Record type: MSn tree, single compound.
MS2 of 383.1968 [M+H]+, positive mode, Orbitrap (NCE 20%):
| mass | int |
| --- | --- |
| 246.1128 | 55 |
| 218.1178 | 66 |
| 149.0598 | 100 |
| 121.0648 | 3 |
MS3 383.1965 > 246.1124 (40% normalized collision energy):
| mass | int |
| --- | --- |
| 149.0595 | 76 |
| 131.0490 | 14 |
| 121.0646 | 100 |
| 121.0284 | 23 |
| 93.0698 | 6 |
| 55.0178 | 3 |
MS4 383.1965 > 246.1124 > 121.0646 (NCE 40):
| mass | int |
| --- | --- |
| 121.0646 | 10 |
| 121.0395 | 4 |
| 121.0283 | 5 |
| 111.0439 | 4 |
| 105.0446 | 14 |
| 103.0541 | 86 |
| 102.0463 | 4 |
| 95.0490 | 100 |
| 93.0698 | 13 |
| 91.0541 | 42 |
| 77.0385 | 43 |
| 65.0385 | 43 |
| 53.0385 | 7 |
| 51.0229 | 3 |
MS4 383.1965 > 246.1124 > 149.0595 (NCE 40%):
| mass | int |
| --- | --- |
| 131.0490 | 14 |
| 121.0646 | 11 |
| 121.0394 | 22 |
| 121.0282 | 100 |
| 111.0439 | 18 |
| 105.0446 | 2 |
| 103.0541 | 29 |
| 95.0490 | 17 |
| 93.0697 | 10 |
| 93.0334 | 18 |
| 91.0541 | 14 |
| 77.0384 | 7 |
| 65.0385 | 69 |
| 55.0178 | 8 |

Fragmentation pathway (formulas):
C22H27N2O4+ -(C8H11NO)-> C14H16NO3+ -(C6H7NO2)-> C8H9O+
C22H27N2O4+ -(C8H11NO)-> C14H16NO3+ -(C5H7NO)-> C9H9O2+
1. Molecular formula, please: C22H26N2O4
2. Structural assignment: CCOc1ccccc1C(=O)N1CCCC1C(=O)NCCc1ccc(O)cc1
